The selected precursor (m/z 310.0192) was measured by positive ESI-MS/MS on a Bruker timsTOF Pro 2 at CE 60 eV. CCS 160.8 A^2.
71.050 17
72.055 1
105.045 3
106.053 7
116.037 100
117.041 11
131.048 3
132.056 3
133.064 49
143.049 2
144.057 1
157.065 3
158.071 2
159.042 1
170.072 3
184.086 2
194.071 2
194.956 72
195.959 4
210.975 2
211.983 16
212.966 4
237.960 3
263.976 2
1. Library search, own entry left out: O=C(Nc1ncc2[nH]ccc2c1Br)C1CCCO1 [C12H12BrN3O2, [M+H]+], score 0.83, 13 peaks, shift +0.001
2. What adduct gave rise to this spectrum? [M+H]+
3. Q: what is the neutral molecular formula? C12H12BrN3O2
4. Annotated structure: O=C(Nc1cc(Br)c2cc[nH]c2n1)C1CCCO1
